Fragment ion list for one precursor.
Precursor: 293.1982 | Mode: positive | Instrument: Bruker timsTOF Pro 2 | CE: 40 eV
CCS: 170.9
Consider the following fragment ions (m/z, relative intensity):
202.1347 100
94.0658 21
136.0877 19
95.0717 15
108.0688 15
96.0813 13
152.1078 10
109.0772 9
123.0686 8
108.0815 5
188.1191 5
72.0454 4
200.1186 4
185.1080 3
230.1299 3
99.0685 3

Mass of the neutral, [M+H]+ basis: 293.1982 - 1.0073 = 292.1909 Da
11 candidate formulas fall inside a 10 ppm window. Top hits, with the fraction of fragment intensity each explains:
C12H25FN4O3 -0.5 ppm, 10%
C8H24N10S +1.1 ppm, 23%
C15H24N4O2 +3.4 ppm, 84%
C8H21FN10O +8.7 ppm, 78%
C10H22F2N8 -9.0 ppm, 68%
Of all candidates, C15H24N4O2 explains the product ions best (+3.4 ppm, RDBE 6).
Observed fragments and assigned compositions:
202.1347 C12H16N3+, loss of C3H9NO2
152.1078 C9H14NO+, loss of C6H11N3O
136.0877 C7H10N3+, loss of C8H15NO2
109.0772 C6H9N2+, loss of C9H16N2O2
108.0815 C7H10N+, loss of C8H15N3O2
108.0688 C6H8N2+, loss of C9H17N2O2
96.0813 C6H10N+, loss of C9H15N3O2
95.0717 C6H9N+, loss of C9H16N3O2
94.0658 C6H8N+, loss of C9H17N3O2
Note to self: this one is Cc1cc(CN2CCCC(O)(CC(=O)N(C)C)C2)ncn1, C15H24N4O2.
